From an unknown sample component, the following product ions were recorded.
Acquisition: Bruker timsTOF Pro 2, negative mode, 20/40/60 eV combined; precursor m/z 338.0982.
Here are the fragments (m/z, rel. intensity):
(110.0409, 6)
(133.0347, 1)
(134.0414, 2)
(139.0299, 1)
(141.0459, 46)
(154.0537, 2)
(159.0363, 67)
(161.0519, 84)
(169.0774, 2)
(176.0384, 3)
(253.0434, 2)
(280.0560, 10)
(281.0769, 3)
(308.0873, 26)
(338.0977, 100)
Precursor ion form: [M-H]-
How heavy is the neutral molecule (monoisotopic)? 339.1053
PRECURSOR_FORMULA: C15H17FN3O3S-
Annotate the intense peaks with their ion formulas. 308.0873 C14H15FN3O2S-, 280.0560 C12H11FN3O2S-, 161.0519 C9H6FN2-, 159.0363 C9H4FN2-, 141.0459 C9H5N2-
Which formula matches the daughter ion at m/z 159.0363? C9H4FN2-
List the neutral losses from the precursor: CH2O (formaldehyde) to 308.0873
Formula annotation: C15H18FN3O3S
What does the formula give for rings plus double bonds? 8
Functional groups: alcohol, sulfonamide, benzene ring, pyrazole, aryl fluoride
Proposed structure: O=S(=O)(NC1(CCO)CCC1)c1cnn(-c2ccccc2F)c1
